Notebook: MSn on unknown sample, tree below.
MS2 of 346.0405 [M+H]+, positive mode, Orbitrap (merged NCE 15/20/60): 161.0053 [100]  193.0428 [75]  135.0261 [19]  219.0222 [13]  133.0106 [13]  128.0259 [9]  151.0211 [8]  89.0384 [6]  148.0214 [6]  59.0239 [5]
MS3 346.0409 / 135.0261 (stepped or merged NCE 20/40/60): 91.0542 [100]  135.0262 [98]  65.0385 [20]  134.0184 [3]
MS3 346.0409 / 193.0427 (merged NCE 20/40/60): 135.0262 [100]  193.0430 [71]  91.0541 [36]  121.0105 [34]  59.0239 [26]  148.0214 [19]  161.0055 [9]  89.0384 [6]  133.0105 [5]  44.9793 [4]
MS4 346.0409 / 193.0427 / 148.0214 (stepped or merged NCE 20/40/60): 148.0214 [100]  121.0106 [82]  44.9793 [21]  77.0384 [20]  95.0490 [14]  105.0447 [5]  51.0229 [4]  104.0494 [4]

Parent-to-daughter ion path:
C16H13ClN3O2S+, minus C8H6ClN3O2 gives C8H7S+
C16H13ClN3O2S+, minus C7H4ClNO gives C9H9N2OS+, minus CH3NO gives C8H6NS+
Question: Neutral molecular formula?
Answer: C16H12ClN3O2S
Question: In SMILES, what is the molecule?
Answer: O=C(NNC(=O)c1csc2ccccc12)Nc1cccc(Cl)c1
